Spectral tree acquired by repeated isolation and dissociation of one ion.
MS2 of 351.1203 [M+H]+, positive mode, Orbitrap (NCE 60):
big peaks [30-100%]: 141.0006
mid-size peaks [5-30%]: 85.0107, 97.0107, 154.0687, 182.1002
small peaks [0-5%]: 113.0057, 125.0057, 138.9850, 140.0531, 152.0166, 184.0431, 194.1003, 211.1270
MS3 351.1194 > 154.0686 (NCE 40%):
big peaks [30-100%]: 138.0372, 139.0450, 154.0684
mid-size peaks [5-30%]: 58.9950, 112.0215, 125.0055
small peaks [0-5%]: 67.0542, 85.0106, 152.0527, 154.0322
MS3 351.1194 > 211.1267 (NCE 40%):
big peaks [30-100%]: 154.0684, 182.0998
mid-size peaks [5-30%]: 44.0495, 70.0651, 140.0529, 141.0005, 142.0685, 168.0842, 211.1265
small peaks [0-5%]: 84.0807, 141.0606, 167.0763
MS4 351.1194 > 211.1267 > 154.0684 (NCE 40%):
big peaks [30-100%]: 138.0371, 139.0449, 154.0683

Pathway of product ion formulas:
C17H23N2O2S2+ -(C9H11NO2S)-> C8H12NS+
C17H23N2O2S2+ -(C6H4O2S)-> C11H19N2S+ -(C3H7N)-> C8H12NS+
Which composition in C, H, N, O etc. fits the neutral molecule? C17H22N2O2S2
Structure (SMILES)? C1C(c2nc(C(C)C)cs2)CCCN1Cc1ccsc1C(=O)O
